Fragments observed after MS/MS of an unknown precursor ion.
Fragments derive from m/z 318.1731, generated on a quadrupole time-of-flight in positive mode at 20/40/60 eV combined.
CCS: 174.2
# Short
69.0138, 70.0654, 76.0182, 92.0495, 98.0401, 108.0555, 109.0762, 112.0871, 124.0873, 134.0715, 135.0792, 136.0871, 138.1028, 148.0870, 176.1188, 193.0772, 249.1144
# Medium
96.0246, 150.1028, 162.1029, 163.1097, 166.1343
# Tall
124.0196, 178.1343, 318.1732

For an [M+H]+ ion, the uncharged species has mass 318.1731 - 1.0073 = 317.1658 Da.
We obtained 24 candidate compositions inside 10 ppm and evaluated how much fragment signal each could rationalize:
C13H21F2N5O2 -1.6 ppm, 97%
C16H20FN5O +2.0 ppm, 100%
C14H25FN3O2P -3.2 ppm, 97%
C19H19N5 +5.6 ppm, 88%
C13H24FN5OS -8.6 ppm, 97%
The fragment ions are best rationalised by C16H20FN5O (delta +2.0 ppm, RDBE 9).
Identify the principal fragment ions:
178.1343 C10H16N3+, loss of C6H5FN2O
166.1343 C9H16N3+, loss of C7H5FN2O
162.1029 C9H12N3+, loss of C7H9FN2O
150.1028 C8H12N3+, loss of C8H9FN2O
136.0871 C7H10N3+, loss of C9H11FN2O
124.0196 C6H3FNO+, loss of C10H18N4
96.0246 C5H3FN+, loss of C11H18N4O
Fragment-to-structure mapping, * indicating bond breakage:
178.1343 *CCCCC(*)c1n[nH]c(C(C)C)n1
166.1343 *CCCC(*)c1n[nH]c(C(C)C)n1
162.1029 *CCCC(*)c1n[nH]c(C(C)C)n1
150.1028 *CCC(*)c1n[nH]c(C(C)C)n1
Result: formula C16H20FN5O, SMILES CC(C)c1nc(C2CCCCN2C(=O)c2ccncc2F)n[nH]1
